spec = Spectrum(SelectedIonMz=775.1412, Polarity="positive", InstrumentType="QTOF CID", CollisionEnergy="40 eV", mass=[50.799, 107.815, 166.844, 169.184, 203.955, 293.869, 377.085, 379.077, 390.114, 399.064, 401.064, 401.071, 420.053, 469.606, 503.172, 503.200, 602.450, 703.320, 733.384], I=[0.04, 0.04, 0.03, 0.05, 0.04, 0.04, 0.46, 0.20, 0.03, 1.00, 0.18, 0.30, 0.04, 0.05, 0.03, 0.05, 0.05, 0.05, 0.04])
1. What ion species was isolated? [2M+Na]+
2. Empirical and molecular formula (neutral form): C17H17ClN4O2S
